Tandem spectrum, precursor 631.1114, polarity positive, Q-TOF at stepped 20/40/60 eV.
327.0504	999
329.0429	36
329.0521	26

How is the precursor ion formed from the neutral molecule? [2M+Na]+. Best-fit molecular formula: C11H11F3N4OS.
